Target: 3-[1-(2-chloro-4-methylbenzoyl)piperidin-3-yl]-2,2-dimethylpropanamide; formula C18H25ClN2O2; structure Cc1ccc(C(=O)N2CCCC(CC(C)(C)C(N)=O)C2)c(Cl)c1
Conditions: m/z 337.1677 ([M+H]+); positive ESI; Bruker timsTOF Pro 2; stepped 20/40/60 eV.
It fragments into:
89.0391:33[C7H5+] 125.0158:205[C7H6Cl+] 153.0106:999[C8H6ClO+] 248.0848:30[C14H15ClNO+] 292.1473:292[C17H23ClNO+] 320.1427:48[C18H23ClNO2+] 337.1682:176[C18H26ClN2O2+]
Collision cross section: 175.2
